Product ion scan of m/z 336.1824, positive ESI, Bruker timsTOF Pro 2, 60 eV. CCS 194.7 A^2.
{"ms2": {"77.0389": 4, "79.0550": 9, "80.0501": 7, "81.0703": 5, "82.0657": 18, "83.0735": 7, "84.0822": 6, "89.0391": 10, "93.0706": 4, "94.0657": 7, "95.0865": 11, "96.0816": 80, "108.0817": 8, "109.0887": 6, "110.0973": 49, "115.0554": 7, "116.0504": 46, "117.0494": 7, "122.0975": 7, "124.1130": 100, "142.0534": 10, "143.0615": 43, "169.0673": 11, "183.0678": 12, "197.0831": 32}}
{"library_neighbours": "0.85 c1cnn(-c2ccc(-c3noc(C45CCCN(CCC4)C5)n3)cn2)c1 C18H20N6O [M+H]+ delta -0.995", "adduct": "[M+H]+", "formula": "C19H21N5O", "precursor_ion": "C19H22N5O+", "fragments": "124.1130 C8H14N+; 110.0973 C7H12N+; 96.0816 C6H10N+", "groups": "tertiary amine, benzene ring, piperidine, pyrazole", "smiles": "c1cc(-c2ccc(-c3noc(C45CCCN(CCC4)C5)n3)cc2)n[nH]1"}
